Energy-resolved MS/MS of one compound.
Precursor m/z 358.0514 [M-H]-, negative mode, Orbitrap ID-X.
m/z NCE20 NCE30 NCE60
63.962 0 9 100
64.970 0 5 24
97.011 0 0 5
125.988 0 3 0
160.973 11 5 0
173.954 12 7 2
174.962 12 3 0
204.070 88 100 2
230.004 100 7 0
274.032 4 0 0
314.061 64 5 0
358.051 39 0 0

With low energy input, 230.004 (C9H9ClNO2S-) is the prominent product ion; with high energy input, 63.962 (O2S-) is.
Which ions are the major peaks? 314.061 C14H17ClNO3S-; 230.004 C9H9ClNO2S-; 204.070 C8H14NO3S-; 174.962 C6H4ClO2S-; 173.954 C6H3ClO2S-; 64.970 HO2S-; 63.962 O2S-. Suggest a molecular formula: C15H18ClNO5S. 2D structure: O=C(O)c1cc(Cl)cc(S(=O)(=O)N(CC2CCOC2)C2CC2)c1.
